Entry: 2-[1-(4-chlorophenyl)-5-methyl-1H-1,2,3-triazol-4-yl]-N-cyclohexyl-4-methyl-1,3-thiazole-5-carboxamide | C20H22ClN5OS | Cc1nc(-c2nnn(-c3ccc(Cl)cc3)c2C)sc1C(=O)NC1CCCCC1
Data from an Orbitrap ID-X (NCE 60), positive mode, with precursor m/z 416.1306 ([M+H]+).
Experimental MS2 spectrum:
306.046:14 271.077:16 263.040:26 228.071:56 227.063:25 207.998:65 190.029:16 164.026:100 156.068:16 143.027:16 112.021:11 100.021:75
